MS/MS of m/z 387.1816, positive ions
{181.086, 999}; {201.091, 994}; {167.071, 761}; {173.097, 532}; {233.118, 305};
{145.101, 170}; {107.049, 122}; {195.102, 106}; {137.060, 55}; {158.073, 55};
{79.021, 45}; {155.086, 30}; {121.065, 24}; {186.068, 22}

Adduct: [M+H-H2O]+
Monoisotopic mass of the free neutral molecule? 404.1835
What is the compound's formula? C22H28O7
Fragment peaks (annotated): 201.091 C13H13O2+, 181.086 C10H13O3+, 167.071 C9H11O3+
So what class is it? Tetrahydrofuran lignans
Pathway, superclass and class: Shikimates and Phenylpropanoids / Lignans / Furanoid lignans
Structure, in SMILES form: COc1cc(C2OC(c3cc(OC)c(O)c(OC)c3)C(C)C2C)cc(OC)c1O
Common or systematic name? Fragransin B2
Which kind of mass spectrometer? Orbitrap ID-X
Which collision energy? 30% (normalized)
